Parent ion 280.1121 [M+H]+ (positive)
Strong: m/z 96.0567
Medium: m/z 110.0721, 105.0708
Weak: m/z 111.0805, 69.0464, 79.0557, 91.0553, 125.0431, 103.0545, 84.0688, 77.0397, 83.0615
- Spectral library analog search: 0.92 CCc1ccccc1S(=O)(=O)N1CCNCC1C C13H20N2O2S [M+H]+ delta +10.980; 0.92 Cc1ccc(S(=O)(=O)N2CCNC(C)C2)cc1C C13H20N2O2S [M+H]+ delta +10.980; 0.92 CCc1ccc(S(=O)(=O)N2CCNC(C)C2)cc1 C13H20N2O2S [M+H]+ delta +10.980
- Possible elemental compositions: C11H11F2N7 (+1.5 ppm), C7H16F3N3O5 (+2.2 ppm), C13H17N3O2S (+2.4 ppm), C12H22ClNO2S (-4.1 ppm), C7H17ClF3N5O (-9.1 ppm); 24 CHNOPSFCl formulas within 10 ppm
- Neutral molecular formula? C13H17N3O2S
- Major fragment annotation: 110.0721 C5H8N3+, 105.0708 C8H9+, 96.0567 C4H6N3+, 91.0553 C7H7+, 69.0464 C3H5N2+
- Structure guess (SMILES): CCn1cc(NS(=O)(=O)c2ccc(C)cc2C)cn1
- Instrument: Bruker timsTOF Pro 2
- Collision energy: 40 eV
- Collision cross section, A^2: 168.5
